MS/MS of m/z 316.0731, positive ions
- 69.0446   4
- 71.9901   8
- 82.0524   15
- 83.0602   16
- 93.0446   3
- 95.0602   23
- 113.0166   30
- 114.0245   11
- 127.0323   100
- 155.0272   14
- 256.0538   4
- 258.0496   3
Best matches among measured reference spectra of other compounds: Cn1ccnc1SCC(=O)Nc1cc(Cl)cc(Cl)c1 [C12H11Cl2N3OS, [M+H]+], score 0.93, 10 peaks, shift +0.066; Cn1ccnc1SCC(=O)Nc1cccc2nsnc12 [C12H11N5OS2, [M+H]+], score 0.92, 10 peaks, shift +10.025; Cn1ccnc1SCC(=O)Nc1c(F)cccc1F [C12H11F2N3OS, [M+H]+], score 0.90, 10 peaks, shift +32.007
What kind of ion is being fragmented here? [M+H]+
Which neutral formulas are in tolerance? C8H15F5NO4P (-0.2 ppm), C13H12F3N3OS (+1.6 ppm), C8H16ClFN5O3P (-1.6 ppm), C16H6FN7 (-3.3 ppm); 32 CHNOPSFCl formulas within 5 ppm
Elemental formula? C13H12F3N3OS
Determine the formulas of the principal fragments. 127.0323 C5H7N2S+, 113.0166 C4H5N2S+, 83.0602 C4H7N2+
Assigned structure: Cn1ccnc1SCC(=O)Nc1ccccc1C(F)(F)F
MS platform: Orbitrap ID-X
Collision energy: 60% (normalized)
